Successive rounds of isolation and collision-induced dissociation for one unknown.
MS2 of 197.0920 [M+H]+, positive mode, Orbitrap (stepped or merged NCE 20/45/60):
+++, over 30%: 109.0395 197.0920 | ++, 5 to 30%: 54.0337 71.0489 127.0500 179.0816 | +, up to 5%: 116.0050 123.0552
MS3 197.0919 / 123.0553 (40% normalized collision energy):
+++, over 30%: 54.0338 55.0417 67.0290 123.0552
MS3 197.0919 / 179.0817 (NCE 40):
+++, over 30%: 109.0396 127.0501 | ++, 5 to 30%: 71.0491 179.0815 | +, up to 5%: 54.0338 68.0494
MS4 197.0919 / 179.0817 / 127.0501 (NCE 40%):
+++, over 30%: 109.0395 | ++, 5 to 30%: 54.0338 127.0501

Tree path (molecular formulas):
C9H13N2O3+, minus C3H6O2 gives C6H7N2O+
C9H13N2O3+, minus H2O gives C9H11N2O2+, minus C4H4 gives C5H7N2O2+
1. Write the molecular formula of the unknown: C9H12N2O3
2. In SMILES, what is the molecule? Cn1nc(C(=O)O)cc1C1CCCO1
